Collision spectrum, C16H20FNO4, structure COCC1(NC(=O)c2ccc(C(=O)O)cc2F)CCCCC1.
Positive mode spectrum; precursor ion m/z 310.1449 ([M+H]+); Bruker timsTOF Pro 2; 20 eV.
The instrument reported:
up to 5%	97.102 [C7H13+]
5 to 30%	278.119 [C15H17FNO3+],310.145 [C16H21FNO4+]
over 30%	95.086 [C7H11+],184.041 [C8H7FNO3+],127.113 [C8H15O+]
